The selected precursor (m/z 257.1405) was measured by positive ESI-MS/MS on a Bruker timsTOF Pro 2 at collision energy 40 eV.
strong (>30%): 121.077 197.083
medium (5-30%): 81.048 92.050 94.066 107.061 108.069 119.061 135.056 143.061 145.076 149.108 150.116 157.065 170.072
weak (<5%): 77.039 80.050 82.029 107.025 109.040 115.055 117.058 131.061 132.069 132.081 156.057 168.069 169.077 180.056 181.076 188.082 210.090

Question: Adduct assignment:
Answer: [M+H]+
Question: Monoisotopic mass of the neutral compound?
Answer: 256.1324
Question: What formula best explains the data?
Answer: C14H16N4O
Question: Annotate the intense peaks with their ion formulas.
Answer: 197.083 C11H9N4+, 170.072 C10H8N3+, 121.077 C7H9N2+, 108.069 C6H8N2+, 94.066 C6H8N+
Question: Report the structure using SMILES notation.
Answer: C(C)CNc1ccccc1NC(=O)c1ccnnc1
